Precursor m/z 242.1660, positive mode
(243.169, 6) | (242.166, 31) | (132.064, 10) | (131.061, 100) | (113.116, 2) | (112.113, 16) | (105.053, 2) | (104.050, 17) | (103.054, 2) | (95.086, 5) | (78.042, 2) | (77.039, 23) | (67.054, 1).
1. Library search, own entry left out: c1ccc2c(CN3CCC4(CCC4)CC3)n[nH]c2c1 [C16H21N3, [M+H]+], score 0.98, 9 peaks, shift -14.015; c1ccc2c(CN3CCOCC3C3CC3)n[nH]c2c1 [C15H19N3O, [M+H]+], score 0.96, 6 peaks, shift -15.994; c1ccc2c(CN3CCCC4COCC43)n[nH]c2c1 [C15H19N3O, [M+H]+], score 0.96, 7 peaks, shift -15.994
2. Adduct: [M+H]+
3. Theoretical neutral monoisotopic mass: 241.1579
4. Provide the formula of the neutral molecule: C15H19N3
5. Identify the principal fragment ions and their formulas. 131.061 C8H7N2+, 112.113 C7H14N+, 95.086 C7H11+, 77.039 C6H5+
6. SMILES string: c1ccc2c(CN3CCCC3C3CC3)n[nH]c2c1
7. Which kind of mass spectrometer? Bruker timsTOF Pro 2
8. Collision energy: 20/40/60 eV combined
9. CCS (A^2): 156.5
